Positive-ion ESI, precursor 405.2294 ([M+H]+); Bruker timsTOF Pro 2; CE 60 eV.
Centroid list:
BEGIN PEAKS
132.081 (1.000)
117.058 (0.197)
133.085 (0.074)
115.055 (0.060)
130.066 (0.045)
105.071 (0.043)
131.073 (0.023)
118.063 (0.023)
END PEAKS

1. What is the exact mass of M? 404.2212
2. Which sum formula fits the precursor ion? C24H29N4O2+
3. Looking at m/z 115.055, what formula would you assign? C9H7+
4. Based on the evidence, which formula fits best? C24H28N4O2
5. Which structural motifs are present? amide; aniline nitrogen; benzene ring; piperazine
6. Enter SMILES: O=C(CN1CCc2ccccc21)N1CCN(C(=O)CN2CCc3ccccc32)CC1
